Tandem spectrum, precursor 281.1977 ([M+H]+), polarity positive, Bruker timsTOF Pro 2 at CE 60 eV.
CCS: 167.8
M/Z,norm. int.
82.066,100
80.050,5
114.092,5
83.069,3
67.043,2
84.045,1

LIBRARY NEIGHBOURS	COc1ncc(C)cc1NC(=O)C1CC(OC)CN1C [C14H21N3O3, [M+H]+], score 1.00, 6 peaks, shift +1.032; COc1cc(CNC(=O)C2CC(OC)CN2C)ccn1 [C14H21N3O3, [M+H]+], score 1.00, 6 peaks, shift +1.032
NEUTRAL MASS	280.1899
FORMULA	C14H24N4O2
PRECURSOR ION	C14H25N4O2+
FRAGMENTS	114.092 C6H12NO+; 82.066 C5H8N+; 80.050 C5H6N+
SMILES	COC1CC(C(=O)Nc2cn(C)nc2C(C)C)N(C)C1
